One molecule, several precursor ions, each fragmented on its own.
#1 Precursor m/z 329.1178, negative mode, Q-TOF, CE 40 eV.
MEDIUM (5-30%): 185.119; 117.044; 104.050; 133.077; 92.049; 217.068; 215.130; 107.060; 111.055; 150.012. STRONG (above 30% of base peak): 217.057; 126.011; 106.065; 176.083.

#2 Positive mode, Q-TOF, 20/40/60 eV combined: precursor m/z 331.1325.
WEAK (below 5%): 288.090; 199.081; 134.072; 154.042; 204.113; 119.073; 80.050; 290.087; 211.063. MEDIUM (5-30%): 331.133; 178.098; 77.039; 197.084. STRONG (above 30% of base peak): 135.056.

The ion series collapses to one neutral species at 330.1251 from 329.1178 as [M-H]-, 330.1252 from 331.1325 as [M+H]+.
Question: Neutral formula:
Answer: C17H19ClN4O
Question: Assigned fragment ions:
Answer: from the [M+H]+ precursor, 288.090 C15H15ClN3O+; 197.084 C10H14ClN2+; 178.098 C9H12N3O+; 135.056 C7H7N2O+; 77.039 C6H5+
Question: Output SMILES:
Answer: O=C(c1n[nH]c2c1CCC2)N1CCN(c2ccc(Cl)cc2)CC1
